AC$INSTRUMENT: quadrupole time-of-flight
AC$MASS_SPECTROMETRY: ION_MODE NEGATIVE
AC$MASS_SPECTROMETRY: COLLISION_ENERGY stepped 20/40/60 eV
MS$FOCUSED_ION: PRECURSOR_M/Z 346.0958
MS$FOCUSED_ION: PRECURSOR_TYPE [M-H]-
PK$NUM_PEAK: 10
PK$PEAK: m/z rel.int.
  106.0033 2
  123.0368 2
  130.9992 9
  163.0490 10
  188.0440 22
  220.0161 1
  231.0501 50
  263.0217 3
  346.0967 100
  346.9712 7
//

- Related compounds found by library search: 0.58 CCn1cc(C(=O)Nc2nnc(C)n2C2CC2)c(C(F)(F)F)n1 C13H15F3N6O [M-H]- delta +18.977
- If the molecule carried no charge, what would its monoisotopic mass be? 347.1028
- Write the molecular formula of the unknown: C13H16F3N5OS
- Determine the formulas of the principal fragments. 188.0440 C7H5F3N3-; 163.0490 C6H6F3N2-
- What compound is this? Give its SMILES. C(=O)(Nc1nc(C(C)(C)C)ns1)c1cn(CC)nc1C(F)(F)F
- What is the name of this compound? N-(3-tert-butyl-1,2,4-thiadiazol-5-yl)-1-ethyl-3-(trifluoromethyl)-1H-pyrazole-4-carboxamide
